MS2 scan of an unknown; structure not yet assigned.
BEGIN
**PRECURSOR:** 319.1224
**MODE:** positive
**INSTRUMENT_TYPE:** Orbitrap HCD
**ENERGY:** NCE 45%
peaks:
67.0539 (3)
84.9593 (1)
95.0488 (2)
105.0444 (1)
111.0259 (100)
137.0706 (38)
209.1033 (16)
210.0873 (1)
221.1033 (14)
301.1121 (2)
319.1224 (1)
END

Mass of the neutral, [M+H]+ basis: 319.1224 - 1.0073 = 318.1151 Da
Accurate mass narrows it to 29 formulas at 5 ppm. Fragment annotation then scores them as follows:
C15H18N4O2S +0.2 ppm, 99%
C10H19ClN8S +2.9 ppm, 75%
C12H19FN4O3S -3.4 ppm, 99%
C13H23N2O3PS -5.0 ppm, 82%
Coverage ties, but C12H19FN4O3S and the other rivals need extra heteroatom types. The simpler C15H18N4O2S is right (+0.2 ppm; RDBE 9).
Assigned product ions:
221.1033 C10H13N4O2+, loss of C5H6S
209.1033 C9H13N4O2+, loss of C6H6S
111.0259 C6H7S+, loss of C9H12N4O2
Fragment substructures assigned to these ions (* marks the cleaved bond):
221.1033 *CNC(=O)c1cc(N2CCOCC2)ncn1
209.1033 *NC(=O)c1cc(N2CCOCC2)ncn1
111.0259 *CCc1cccs1
Verdict: O=C(NCCc1cccs1)c1cc(N2CCOCC2)ncn1 (formula C15H18N4O2S).
